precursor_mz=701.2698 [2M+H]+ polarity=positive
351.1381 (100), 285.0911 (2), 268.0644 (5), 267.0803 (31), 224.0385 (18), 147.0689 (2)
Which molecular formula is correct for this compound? C17H22N2O4S. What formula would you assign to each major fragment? 268.0644 C12H14NO4S+; 224.0385 C10H10NO3S+. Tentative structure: S(=O)(=O)(NC1CC1)c1ccc(C(=O)N2CCOCC23CCC3)cc1. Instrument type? Bruker timsTOF Pro 2. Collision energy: 20/40/60 eV combined. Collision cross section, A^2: 259.1.
